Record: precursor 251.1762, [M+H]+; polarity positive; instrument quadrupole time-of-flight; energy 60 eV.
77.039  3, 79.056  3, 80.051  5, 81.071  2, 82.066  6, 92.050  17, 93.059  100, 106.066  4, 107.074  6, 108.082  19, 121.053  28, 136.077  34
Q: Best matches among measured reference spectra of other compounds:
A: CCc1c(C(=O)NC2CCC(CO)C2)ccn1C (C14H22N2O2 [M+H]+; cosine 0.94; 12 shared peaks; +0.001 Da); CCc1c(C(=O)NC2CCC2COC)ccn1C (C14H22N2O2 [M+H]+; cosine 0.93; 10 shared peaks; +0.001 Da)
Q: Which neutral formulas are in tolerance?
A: C11H23FN2O3 (-1.4 ppm), C14H22N2O2 (+3.2 ppm), C12H27O3P (-3.4 ppm), C9H23ClN6 (+6.6 ppm), C7H19FN8O (+9.3 ppm); 7 CHNOPSFCl formulas within 10 ppm
Q: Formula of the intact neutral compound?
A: C14H22N2O2
Q: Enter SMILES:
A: CCc1c(C(=O)NCC2CCCC2O)ccn1C
